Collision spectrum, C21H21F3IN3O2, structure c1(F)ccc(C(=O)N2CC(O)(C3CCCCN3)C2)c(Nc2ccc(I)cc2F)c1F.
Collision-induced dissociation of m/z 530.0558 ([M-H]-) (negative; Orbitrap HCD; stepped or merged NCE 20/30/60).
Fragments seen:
# dominant, over 30%
126.904,235.937 [C6H4FIN-]
# intermediate, 5 to 30%
293.110,384.965,404.971
# minor, up to 5%
530.054 [C21H20F3IN3O2-],273.103
